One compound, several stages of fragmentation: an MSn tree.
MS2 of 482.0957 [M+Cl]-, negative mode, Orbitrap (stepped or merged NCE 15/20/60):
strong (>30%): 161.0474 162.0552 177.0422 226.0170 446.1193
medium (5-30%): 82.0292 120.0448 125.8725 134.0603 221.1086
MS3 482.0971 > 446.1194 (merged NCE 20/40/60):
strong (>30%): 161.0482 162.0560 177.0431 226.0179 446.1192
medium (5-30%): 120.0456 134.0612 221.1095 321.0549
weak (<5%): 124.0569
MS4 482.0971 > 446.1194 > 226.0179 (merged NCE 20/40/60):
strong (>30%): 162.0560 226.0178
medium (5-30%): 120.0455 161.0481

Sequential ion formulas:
C21H22ClFN3O5S- -(ClH)-> C21H21FN3O5S- -(C12H13FN2O)-> C9H8NO4S-
Question: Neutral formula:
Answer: C21H22FN3O5S
Question: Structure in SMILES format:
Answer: Cc1ccc(NC(=O)C2CCCN2S(=O)(=O)c2cc3c(cc2C)NC(=O)CO3)cc1F
